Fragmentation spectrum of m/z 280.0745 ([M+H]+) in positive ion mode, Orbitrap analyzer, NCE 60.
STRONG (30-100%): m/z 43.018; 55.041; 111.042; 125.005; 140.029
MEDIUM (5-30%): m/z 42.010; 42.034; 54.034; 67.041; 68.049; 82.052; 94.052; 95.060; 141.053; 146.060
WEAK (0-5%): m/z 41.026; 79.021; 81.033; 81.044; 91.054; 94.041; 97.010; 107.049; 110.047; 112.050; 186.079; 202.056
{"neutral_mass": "279.0678", "precursor_ion": "C12H14N3O3S+", "fragments": "141.053 C5H7N3O2+, 125.005 C6H5OS+, 111.042 C4H5N3O+, 107.049 C7H7O+, 95.060 C5H7N2+, 94.052 C5H6N2+, 82.052 C4H6N2+, 81.044 C4H5N2+", "formula": "C12H13N3O3S", "rdbe": "8", "class": "Azoles / Imidazoles", "groups": "nitro, thioether, benzene ring, imidazole", "smiles": "CSc1ccc(OCc2ncc([N+](=O)[O-])n2C)cc1", "name": "Fexinidazole"}
